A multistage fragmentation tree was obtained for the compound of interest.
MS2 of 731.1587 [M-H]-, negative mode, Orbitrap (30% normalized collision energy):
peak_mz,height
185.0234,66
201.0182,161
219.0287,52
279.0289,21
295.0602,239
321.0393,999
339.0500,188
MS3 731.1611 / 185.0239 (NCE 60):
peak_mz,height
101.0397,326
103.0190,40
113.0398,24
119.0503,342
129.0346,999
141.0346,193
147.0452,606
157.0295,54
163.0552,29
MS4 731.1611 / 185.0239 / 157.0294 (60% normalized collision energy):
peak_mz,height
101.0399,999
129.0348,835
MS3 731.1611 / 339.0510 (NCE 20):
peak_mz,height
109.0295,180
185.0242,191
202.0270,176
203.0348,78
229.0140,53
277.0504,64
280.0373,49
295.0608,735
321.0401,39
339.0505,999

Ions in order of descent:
C37H31O16-, minus C26H26O13 gives C11H5O3-, minus CO gives C10H5O2-
C37H31O16-, minus C19H20O9 gives C18H11O7-
Q: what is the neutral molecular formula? C37H32O16
Which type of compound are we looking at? Phenylpropanoids and polyketides / 2-arylbenzofuran flavonoids
What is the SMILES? COC(=O)C(Cc1ccc(O)c(O)c1)OC(=O)C=Cc1ccc(O)c2c1C(C(=O)OC(Cc1ccc(O)c(O)c1)C(=O)O)C(c1ccc(O)c(O)c1)O2
Compound: 9'-Methyl lithospermate B
